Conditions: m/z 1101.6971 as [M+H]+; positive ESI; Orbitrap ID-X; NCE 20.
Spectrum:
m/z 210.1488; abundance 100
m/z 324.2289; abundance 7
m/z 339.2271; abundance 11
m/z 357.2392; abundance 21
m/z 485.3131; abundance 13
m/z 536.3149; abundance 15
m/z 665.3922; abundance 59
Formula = C60H92N8O11
Smiles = CCC(C)C1NC(=O)C2CCCN2C(=O)C(Cc2ccccc2)N(C)C(=O)C(Cc2ccccc2)NC(=O)C(C(C)C)N(C)C(=O)C(C(C)CC)OC(=O)C(C(C)(C)O)N(C)C(=O)C(CC(C)C)NC(=O)C(C(C)C)N(C)C1=O
Name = Aureobasidin A
Main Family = Dothioraceae
